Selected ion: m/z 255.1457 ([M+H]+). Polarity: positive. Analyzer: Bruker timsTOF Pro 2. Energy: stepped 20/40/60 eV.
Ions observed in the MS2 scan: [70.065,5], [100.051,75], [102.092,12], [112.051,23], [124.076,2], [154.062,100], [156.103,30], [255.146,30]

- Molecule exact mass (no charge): 254.1379
- What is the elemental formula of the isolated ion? C11H19N4O3+
- What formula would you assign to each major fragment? 156.103 C8H14NO2+; 154.062 C6H8N3O2+; 112.051 C4H6N3O+; 102.092 C5H12NO+; 100.051 C3H6N3O+
- Fragment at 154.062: C6H8N3O2+
- How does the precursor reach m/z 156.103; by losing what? C3H5N3O
- What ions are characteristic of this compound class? 70.065 = pyrrolinium (proline/pyrrolidine immonium)
- Identify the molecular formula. C11H18N4O3
- Rings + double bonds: 5
- Functional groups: amide; methoxy; pyrrolidine
- Deduced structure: COC1CCN(C(=O)CCn2ncn(C)c2=O)C1
